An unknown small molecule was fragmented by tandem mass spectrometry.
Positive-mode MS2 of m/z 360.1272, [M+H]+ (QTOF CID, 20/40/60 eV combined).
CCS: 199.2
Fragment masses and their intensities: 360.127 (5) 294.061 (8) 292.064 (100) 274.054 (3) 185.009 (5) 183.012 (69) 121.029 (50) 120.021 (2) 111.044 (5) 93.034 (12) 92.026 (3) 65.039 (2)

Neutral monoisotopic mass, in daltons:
359.1191
Identify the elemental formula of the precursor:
C19H22NO4S+
Peak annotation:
292.064 C14H14NO4S+; 183.012 C8H7O3S+; 121.029 C7H5O2+; 93.034 C6H5O+; 92.026 C6H4O+
Suggest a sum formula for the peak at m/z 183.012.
C8H7O3S+
What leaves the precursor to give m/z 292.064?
C5H8
Elemental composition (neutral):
C19H21NO4S
Note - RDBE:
10
Which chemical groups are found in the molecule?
amide, sulfone, benzene ring
Structure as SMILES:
c1(OC2CCCC2)cccc(NC(=O)c2ccc(S(C)(=O)=O)cc2)c1
